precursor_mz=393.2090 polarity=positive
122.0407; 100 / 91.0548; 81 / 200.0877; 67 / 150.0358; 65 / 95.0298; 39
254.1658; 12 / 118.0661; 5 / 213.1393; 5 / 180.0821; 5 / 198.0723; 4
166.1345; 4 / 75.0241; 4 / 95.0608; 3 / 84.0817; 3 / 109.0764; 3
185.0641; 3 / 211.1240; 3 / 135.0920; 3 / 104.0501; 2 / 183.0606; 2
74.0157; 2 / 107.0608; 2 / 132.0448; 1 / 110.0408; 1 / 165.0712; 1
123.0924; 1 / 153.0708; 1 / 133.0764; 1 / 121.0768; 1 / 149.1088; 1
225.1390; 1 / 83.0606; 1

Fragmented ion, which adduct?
[M+H]+
Neutral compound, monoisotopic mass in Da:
392.2012
Candidate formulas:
C12H30F2N6O4S (0.0 ppm), C23H25FN4O (+1.2 ppm), C17H27F3N4O3 (-4.6 ppm); 75 CHNOPSFCl formulas within 10 ppm
Anyone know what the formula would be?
C23H25FN4O
Fragment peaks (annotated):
200.0877 C13H11FN+; 198.0723 C13H9FN+; 150.0358 C8H5FNO+; 122.0407 C7H5FN+; 95.0298 C6H4F+
Please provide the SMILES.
c1cccc(C(C(=O)Nc2ccc(F)cc2)N2CCC(c3ccnn3C)CC2)c1
Which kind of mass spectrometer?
Bruker timsTOF Pro 2
CE:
60 eV
Collision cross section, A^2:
204.9
